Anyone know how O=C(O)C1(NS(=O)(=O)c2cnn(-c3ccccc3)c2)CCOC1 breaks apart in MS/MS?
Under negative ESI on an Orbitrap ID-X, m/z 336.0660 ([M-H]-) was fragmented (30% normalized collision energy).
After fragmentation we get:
> 30 %	143.061, 207.023, 262.065
5–30 %	116.050, 135.056, 141.045, 222.034, 292.076, 336.066
≤ 5 %	63.962, 77.965, 169.007, 229.098, 235.054
